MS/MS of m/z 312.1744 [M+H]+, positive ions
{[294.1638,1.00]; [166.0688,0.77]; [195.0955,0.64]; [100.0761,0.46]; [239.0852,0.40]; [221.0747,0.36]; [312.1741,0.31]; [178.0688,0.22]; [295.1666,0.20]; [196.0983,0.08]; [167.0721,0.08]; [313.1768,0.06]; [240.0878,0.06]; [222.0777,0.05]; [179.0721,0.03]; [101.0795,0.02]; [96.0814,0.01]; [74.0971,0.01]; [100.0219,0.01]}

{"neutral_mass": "311.1667", "formula": "C15H25N3O2S", "fragments": "294.1638 C15H24N3OS+, 239.0852 C11H15N2O2S+, 221.0747 C11H13N2OS+, 195.0955 C10H15N2S+, 178.0688 C10H12NS+, 166.0688 C9H12NS+, 100.0761 C5H10NO+", "smiles": "CN(C(=O)N1CCC(O)(Cc2nc(C)cs2)CC1)C(C)C", "instrument": "Bruker timsTOF Pro 2", "collision_energy": "20 eV", "ccs": "170.2"}
